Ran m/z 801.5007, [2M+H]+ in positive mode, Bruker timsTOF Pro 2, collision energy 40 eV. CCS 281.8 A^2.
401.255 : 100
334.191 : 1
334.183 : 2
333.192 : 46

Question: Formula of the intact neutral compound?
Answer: C22H32N4O3
Question: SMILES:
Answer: O=C(NCc1ccc(OC2CCCC2)nc1)C1CCN(C(=O)N2CCCC2)CC1
